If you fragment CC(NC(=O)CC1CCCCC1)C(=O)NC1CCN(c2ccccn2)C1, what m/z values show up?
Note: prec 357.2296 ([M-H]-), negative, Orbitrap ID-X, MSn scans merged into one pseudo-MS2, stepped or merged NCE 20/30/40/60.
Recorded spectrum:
233.1408	100
87.0563	29
357.2298	22
107.0615	16
127.0877	8
93.0458	5
41.9983	4
162.1037	3
134.0724	3
86.0611	3
70.0298	2
111.0563	2
